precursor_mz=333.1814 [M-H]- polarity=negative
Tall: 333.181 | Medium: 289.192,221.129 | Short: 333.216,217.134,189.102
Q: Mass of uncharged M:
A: 334.1893
Q: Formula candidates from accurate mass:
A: C18H26N2O4 (-1.7 ppm), C19H27FN2S (+2.3 ppm), C18H29ClF2O (+3.5 ppm), C17H29F2O2P (+4.0 ppm); 12 CHNOPSFCl formulas within 5 ppm
Q: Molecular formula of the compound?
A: C18H26N2O4
Q: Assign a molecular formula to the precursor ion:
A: C18H25N2O4-
Q: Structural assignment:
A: CC(C)C1CN(C(C)C(=O)NCc2ccc(C(=O)O)cc2)CCO1
Q: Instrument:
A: Orbitrap ID-X
Q: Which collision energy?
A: NCE 20%
